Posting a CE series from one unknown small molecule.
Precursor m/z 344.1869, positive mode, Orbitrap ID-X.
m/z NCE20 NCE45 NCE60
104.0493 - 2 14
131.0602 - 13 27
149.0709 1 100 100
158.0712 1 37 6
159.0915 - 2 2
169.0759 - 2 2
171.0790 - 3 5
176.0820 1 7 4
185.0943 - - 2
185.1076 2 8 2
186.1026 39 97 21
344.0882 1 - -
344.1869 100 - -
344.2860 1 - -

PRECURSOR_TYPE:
[M+H]+
Assign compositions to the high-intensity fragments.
186.1026 C11H12N3+, 158.0712 C9H8N3+, 131.0602 C8H7N2+, 104.0493 C7H6N+
Give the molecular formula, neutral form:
C21H21N5
Library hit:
2-[3-(2-cyclopropyl-1H-1,3-benzodiazol-1-yl)azetidin-1-yl]-4,6-dimethylpyridine-3-carbonitrile
What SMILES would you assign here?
c1(C2CC2)nc2ccccc2n1C1CN(c2nc(C)cc(C)c2C#N)C1
